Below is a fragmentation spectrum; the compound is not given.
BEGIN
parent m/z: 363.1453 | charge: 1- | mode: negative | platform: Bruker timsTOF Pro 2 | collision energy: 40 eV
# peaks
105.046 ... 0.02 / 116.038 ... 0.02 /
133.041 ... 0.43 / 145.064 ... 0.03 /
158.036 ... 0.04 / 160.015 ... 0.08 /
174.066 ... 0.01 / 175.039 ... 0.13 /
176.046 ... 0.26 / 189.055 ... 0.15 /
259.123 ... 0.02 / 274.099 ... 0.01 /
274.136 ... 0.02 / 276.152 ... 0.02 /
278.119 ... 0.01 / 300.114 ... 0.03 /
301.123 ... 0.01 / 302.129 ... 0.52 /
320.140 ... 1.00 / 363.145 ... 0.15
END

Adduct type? [M-H]-. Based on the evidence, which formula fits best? C20H20N4O3. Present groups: amide, phenol, benzene ring, pyridine, pyrimidine. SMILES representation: Cc1ccccc1C1(CNC(=O)c2cc(C)c3c(=O)[nH]c(O)nc3n2)CC1. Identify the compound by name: 2-hydroxy-5-methyl-N-{[1-(2-methylphenyl)cyclopropyl]methyl}-4-oxo-3H,4H-pyrido[2,3-d]pyrimidine-7-carboxamide.
